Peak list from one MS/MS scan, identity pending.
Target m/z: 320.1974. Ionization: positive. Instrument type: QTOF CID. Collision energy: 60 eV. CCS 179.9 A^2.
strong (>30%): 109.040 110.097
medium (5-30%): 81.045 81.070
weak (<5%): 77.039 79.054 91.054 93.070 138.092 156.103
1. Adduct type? [M+H]+
2. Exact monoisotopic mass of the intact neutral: 319.1896
3. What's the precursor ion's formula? C17H26N3O3+
4. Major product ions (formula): 138.092 C8H12NO+; 110.097 C7H12N+; 109.040 C5H5N2O+; 93.070 C7H9+; 81.070 C6H9+; 81.045 C4H5N2+
5. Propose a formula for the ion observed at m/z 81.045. C4H5N2+
6. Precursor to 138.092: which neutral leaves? C9H14N2O2
7. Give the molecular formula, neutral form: C17H25N3O3
8. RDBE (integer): 7
9. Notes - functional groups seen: ester; amide; pyrrolidine; imidazole
10. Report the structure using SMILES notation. Cc1nc(C(=O)N2CC3CCCC3(C(=O)OC(C)(C)C)C2)c[nH]1
